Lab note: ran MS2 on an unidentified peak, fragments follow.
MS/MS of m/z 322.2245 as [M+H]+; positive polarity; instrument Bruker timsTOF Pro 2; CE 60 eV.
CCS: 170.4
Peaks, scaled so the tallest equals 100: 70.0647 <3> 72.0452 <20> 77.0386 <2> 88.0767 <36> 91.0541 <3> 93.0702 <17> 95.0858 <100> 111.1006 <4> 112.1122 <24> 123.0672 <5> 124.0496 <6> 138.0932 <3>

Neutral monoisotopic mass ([M+H]+): 322.2245 - 1.0073 = 321.2172 Da
Note: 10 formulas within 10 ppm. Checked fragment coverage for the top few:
C13H28FN5O3 -1.2 ppm, 85%
C16H27N5O2 +2.3 ppm, 98%
C14H32N3O3P -2.8 ppm, 84%
C13H31N5O2S -8.2 ppm, 83%
C14H26F3N5 +9.9 ppm, 67%
Assigned: C16H27N5O2; ppm error +2.3; rings + double bonds 6.
Annotated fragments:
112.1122 C7H14N+, loss of C9H14N4O2
95.0858 C7H11+, loss of C9H17N5O2
93.0702 C7H9+, loss of C9H19N5O2
88.0767 C4H10NO+, loss of C12H18N4O
72.0452 C3H6NO+, loss of C13H22N4O
Which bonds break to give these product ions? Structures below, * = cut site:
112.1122 *NCC1(*)CCCCC1
95.0858 *CC1(*)CCCCC1
93.0702 *CC1(*)CCCCC1
88.0767 *N1CCOCC1
The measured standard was N-{[1-(morpholin-4-yl)cyclohexyl]methyl}-3-(1H-1,2,4-triazol-1-yl)propanamide (C16H27N5O2), SMILES N(CC1(N2CCOCC2)CCCCC1)C(=O)CCn1cncn1.
